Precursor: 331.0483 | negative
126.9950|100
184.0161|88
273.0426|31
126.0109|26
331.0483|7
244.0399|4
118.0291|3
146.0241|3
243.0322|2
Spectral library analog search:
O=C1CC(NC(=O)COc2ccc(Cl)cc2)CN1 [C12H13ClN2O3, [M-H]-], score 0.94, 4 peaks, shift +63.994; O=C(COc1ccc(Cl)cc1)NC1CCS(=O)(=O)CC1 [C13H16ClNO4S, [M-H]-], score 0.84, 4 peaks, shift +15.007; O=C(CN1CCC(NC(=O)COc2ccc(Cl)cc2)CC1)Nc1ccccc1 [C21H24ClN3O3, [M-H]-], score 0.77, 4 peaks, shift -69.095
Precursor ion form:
[M-H]-
What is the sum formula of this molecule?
C16H13ClN2O4
Can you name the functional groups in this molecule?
amide, benzene ring, aryl chloride
Tentative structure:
O=C(COc1cccc(Cl)c1)NN=Cc1ccc2c(c1)OCO2
Which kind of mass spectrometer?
Orbitrap ID-X
Which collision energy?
NCE 20/30/60 merged
